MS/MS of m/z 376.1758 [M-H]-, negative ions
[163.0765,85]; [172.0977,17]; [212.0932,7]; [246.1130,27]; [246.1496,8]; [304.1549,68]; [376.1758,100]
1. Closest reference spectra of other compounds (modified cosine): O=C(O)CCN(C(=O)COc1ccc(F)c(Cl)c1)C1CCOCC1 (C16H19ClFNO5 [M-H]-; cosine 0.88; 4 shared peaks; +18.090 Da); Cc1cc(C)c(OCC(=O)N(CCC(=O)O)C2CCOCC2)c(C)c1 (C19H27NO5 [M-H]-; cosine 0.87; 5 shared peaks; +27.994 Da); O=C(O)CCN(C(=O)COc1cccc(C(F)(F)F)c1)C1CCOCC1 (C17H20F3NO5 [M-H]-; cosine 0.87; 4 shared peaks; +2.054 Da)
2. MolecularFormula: C20H27NO6
3. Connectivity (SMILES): CC1(C)Cc2cccc(OCC(=O)N(CCC(=O)O)C3CCOCC3)c2O1
4. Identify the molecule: 3-{2-[(2,2-dimethyl-2,3-dihydro-1-benzofuran-7-yl)oxy]-N-(oxan-4-yl)acetamido}propanoic acid
5. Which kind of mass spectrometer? Bruker timsTOF Pro 2
6. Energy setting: 20 eV
7. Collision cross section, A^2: 203.6
